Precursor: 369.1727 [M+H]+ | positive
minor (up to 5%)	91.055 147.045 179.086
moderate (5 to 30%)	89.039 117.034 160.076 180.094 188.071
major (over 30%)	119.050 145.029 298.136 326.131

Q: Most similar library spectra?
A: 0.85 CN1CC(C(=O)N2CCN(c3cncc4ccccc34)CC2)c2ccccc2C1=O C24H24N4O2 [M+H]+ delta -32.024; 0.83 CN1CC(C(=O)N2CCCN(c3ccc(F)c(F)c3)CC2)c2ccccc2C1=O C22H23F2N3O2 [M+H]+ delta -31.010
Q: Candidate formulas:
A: C17H30F2O2S2 (-0.3 ppm), C20H21FN4O2 (+1.5 ppm), C17H22F2N4O3 (-1.6 ppm), C23H28S2 (+5.9 ppm); 72 CHNOPSFCl formulas within 10 ppm
Q: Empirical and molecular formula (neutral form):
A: C20H21FN4O2
Q: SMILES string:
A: CN1CC(C(=O)N2CCN(c3cncc(F)c3)CC2)c2ccccc2C1=O
Q: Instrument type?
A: Bruker timsTOF Pro 2
Q: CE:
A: 40 eV
Q: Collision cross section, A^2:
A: 173.1
